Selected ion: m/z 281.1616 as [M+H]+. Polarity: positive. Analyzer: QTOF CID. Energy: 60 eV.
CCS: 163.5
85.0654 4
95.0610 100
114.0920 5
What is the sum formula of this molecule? C13H20N4O3. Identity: 2-(3-hydroxy-2-oxoazepan-1-yl)-N-[(1-methyl-1H-pyrazol-4-yl)methyl]acetamide. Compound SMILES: C1CCCC(O)C(=O)N1CC(=O)NCc1cnn(C)c1.
